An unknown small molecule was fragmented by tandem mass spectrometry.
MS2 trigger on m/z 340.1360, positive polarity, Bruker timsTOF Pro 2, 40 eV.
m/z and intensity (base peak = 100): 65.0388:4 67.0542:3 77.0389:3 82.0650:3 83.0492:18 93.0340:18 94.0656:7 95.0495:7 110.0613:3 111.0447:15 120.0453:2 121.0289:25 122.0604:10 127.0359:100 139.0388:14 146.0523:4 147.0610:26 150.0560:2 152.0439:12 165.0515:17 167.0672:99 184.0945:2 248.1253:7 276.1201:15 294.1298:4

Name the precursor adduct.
[M+H]+
Fragment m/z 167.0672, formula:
C10H9F2+
Which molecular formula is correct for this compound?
C17H19F2NO4
What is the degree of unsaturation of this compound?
8
In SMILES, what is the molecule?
O=C(C1=CC(O)C(O)C(O)C1)N1CC(Cc2ccc(F)c(F)c2)C1
